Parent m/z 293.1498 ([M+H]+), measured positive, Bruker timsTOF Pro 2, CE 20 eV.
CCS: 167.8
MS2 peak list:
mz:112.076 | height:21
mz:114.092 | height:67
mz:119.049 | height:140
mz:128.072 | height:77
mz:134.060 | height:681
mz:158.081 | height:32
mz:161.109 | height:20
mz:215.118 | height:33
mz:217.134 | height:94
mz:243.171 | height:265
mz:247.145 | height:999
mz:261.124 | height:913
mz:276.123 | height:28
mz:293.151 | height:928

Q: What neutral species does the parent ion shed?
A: CH4O (methanol) to 261.124, CH2O2 (formic acid (or H2O + CO)) to 247.145
Q: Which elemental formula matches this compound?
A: C15H20N2O4
Q: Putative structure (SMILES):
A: COCC1(C(=O)O)CCCN1Cc1cccc(C(N)=O)c1
Q: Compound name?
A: 1-[(3-carbamoylphenyl)methyl]-2-(methoxymethyl)pyrrolidine-2-carboxylic acid
